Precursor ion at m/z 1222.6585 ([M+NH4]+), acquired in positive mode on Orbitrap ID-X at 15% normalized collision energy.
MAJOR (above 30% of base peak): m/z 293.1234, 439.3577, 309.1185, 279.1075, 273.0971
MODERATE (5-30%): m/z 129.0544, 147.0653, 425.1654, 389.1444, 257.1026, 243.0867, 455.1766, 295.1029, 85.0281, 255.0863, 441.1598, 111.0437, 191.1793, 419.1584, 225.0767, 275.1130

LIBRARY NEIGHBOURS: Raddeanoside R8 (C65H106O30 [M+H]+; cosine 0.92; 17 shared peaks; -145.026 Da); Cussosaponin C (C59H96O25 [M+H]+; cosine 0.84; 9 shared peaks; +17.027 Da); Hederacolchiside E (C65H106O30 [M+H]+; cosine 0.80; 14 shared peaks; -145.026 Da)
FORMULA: C59H96O25
SMILES: CC1OC(OC2C(CO)OC(OC(=O)C34CCC(C)(C)CC3C3=CCC5C6(C)CCC(OC7OCC(O)C(O)C7OC7OC(CO)C(O)C(O)C7OC7OC(C)C(O)C(O)C7O)C(C)(C)C6CCC5(C)C3(C)CC4)C(O)C2O)C(O)C(O)C1O
